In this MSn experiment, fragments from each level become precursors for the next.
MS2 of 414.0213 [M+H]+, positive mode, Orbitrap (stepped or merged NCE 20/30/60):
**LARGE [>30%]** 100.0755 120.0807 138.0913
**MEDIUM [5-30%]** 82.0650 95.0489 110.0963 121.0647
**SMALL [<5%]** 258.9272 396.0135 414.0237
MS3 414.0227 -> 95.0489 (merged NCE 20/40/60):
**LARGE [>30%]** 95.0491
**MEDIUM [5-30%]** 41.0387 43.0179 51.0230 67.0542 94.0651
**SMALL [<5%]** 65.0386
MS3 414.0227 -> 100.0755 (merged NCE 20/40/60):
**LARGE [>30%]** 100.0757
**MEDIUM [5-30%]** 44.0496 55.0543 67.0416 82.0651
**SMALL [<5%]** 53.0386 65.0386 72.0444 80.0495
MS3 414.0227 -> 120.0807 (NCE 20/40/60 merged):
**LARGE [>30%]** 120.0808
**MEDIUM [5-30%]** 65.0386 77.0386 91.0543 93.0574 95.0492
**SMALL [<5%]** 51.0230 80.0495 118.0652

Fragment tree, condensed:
C16H18BrClN3O3+ -(C10H11BrClN3O2)-> C6H7O+
C16H18BrClN3O3+ -(C11H8BrClN2O2)-> C5H10NO+
C16H18BrClN3O3+ -(C8H8BrClN2O3)-> C8H10N+
{"formula": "C16H17BrClN3O3", "class": "Benzodiazines", "np_class": "Alkaloids / Anthranilic acid alkaloids", "smiles": "O=C(CC1NCCCC1O)Cn1cnc2cc(Br)c(Cl)cc2c1=O", "name": "Halofuginone"}
